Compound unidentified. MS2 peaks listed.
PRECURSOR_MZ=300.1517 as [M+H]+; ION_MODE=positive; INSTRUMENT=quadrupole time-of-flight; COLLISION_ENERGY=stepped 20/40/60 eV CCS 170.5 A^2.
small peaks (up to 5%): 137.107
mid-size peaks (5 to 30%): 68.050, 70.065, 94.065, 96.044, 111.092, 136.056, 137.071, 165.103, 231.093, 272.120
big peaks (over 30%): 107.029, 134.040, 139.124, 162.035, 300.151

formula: C17H18FN3O
groups: amide, tertiary amine, benzene ring, indole, pyrrolidine, aryl fluoride
smiles: O=C(c1cc2c(F)cccc2[nH]1)N1CCC(N2CC=CC2)C1
